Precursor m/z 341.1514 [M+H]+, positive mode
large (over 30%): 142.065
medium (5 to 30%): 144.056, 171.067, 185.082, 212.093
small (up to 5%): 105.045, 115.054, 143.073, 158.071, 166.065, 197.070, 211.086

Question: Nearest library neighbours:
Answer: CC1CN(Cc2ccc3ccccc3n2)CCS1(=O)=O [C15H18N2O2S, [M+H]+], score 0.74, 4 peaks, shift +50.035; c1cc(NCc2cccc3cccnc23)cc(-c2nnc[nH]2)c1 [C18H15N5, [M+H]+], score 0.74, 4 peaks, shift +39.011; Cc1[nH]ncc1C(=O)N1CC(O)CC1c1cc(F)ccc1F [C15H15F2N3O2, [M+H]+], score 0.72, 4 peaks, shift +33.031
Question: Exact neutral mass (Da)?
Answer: 340.1436
Question: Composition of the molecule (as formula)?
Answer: C20H16N6
Question: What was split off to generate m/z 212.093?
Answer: C9H7N
Question: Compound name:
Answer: NVP-BVU972
Question: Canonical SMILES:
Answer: Cn1cc(-c2ccc3ncc(Cc4ccc5ncccc5c4)n3n2)cn1
Question: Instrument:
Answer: Orbitrap ID-X
Question: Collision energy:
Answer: NCE 60
